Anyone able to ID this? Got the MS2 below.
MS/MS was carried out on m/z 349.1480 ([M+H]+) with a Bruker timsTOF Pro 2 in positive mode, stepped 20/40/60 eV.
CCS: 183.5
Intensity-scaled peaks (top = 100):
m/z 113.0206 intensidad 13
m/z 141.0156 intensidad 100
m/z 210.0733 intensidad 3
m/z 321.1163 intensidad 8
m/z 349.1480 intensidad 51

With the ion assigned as [M+H]+, the free molecule has mass 349.1480 - 1.0073 = 348.1407.
Taking C17H18F2N4O2 from the 71 candidates at 10 ppm (+2.7 ppm error, RDBE 10).
Proposed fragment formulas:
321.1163 C15H15F2N4O2+, loss of ethylene (C2H4)
210.0733 C11H10F2NO+, loss of C6H9N3O
141.0156 C7H3F2O+, loss of C10H16N4O
113.0206 C6H3F2+, loss of C11H16N4O2
Fragment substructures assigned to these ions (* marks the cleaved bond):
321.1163 *Oc1cc(N2CCN(C(=O)c3ccc(F)cc3F)CC2)ncn1
210.0733 *CCN(CC*)C(=O)c1ccc(F)cc1F
141.0156 *C(=O)c1ccc(F)cc1F
113.0206 *c1ccc(F)cc1F
Conclusion: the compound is CCOc1cc(N2CCN(C(=O)c3ccc(F)cc3F)CC2)ncn1, formula C17H18F2N4O2.
